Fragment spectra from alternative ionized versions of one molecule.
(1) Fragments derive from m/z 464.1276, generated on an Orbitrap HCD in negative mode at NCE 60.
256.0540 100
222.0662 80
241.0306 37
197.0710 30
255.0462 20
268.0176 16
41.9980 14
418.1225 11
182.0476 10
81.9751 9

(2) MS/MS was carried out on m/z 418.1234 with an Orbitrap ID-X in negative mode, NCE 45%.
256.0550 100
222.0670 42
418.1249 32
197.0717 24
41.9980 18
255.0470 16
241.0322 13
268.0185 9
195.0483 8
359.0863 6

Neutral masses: 419.1294 from 464.1276 as [M+HCOO]-; 419.1307 from 418.1234 as [M-H]-.
FORMULA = C23H21N3O3S
FRAGMENTS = from the [M-H]- precursor, 359.0863 C21H15N2O2S-, 268.0185 C13H6N3O2S-, 256.0550 C13H10N3OS-, 222.0670 C13H8N3O-, 41.9980 CNO-
SMILES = COc1cccc(CCC(=O)Nc2ccc3c(c2)Sc2ncccc2C(=O)N3C)c1
